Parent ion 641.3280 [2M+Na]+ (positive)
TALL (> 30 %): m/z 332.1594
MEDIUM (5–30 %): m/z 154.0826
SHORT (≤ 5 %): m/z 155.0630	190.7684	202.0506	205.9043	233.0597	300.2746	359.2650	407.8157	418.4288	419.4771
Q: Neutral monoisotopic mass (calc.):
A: 309.1689
Q: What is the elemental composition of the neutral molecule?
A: C15H23N3O4
Q: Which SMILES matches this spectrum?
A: c1(C)nc(NC(=O)N2CC(CO)C(CO)C2)ccc1OCC
Q: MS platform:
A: Bruker timsTOF Pro 2
Q: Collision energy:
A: 60 eV
Q: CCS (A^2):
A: 260.1
